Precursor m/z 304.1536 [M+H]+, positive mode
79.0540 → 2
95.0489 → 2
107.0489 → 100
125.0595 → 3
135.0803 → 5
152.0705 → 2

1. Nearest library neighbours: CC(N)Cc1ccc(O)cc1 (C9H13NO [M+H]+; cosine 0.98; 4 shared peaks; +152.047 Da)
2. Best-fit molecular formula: C17H21NO4
3. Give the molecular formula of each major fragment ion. 135.0803 C9H11O+, 107.0489 C7H7O+
4. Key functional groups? phenol; alcohol; secondary amine; benzene ring
5. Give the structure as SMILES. CC(Cc1ccc(O)cc1)NCC(O)c1cc(O)cc(O)c1
6. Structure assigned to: fenoterol
7. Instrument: Orbitrap ID-X
8. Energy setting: 60% (normalized)
